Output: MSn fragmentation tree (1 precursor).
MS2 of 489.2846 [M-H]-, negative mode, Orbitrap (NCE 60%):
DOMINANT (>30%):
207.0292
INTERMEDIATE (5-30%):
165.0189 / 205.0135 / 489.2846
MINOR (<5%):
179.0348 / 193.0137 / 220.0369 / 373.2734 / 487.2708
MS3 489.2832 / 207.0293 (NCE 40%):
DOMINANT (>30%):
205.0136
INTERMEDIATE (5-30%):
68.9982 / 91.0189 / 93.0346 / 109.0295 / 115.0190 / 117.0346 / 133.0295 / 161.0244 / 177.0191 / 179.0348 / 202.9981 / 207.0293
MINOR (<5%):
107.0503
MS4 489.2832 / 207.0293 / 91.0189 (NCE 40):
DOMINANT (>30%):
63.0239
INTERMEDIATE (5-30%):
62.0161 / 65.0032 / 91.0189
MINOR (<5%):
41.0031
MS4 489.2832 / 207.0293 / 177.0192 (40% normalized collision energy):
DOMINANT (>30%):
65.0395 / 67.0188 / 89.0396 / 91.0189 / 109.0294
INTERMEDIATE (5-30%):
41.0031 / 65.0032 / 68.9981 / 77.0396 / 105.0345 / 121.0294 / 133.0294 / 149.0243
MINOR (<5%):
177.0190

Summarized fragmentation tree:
C28H41O7-, minus C18H34O2 gives C10H7O5-, minus CH2O gives C9H5O4-
- Elemental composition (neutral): C28H42O7
- Top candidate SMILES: CC(C)CC(c1c(O)c(C=O)c(O)c(C=O)c1O)C1CCC(C)(O)C2CC(C(C)(C)O)CCC12C
- Exam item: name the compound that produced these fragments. Macrocarpal J
